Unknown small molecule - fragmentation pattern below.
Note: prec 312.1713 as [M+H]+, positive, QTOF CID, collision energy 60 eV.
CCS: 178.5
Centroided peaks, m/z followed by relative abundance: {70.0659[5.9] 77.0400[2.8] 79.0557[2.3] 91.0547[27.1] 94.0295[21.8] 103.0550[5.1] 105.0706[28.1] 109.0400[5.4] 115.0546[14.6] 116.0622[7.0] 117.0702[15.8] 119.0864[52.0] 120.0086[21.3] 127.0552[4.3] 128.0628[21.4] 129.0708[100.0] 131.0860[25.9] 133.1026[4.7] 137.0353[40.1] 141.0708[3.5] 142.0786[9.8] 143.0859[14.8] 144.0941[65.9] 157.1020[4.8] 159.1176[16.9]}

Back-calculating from [M+H]+, 312.1713 - 1.0073 yields a neutral mass of 311.1640 Da.
Within 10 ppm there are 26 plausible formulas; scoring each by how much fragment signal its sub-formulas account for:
C15H22FN3O3 -1.6 ppm, 98%
C18H21N3O2 +2.1 ppm, 99%
C13H22ClN7 +4.8 ppm, 98%
C15H25N3O2S -8.8 ppm, 98%
With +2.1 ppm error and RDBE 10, C18H21N3O2 fits the fragments better than the alternatives.
Top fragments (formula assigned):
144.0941 C11H12+, loss of C7H10N3O2
137.0353 C6H5N2O2+, loss of C12H17N
131.0860 C10H11+, loss of C8H11N3O2
129.0708 C10H9+, loss of C8H13N3O2
128.0628 C10H8+, loss of C8H14N3O2
119.0864 C9H11+, loss of C9H11N3O2
105.0706 C8H9+, loss of C10H13N3O2
94.0295 C5H4NO+, loss of C13H18N2O
91.0547 C7H7+, loss of C11H15N3O2; benzyl/tropylium
Hit: 5-[2-(3,4-dimethylphenyl)pyrrolidine-1-carbonyl]-1H-pyrrole-3-carboxamide, C18H21N3O2, Cc1ccc(C2CCCN2C(=O)c2cc(C(N)=O)c[nH]2)cc1C
